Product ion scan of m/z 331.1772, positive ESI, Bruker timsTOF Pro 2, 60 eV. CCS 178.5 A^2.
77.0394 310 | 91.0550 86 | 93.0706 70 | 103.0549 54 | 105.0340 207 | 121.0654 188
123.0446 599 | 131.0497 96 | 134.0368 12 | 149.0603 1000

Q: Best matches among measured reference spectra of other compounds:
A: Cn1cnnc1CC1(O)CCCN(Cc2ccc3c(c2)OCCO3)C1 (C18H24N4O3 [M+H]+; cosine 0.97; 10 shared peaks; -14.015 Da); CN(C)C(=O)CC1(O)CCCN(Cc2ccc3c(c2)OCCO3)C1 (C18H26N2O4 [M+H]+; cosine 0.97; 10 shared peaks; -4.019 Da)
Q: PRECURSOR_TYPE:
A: [M+H]+
Q: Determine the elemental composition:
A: C17H22N4O3
Q: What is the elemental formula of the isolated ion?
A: C17H23N4O3+
Q: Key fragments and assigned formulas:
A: 149.0603 C9H9O2+; 131.0497 C9H7O+; 123.0446 C7H7O2+; 121.0654 C8H9O+; 105.0340 C7H5O+; 93.0706 C7H9+; 91.0550 C7H7+; 77.0394 C6H5+
Q: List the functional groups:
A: methoxy, tertiary amine, benzene ring, pyrrolidine
Q: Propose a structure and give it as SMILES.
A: COC1CC(c2nc(C)n[nH]2)N(Cc2ccc3c(c2)OCCO3)C1
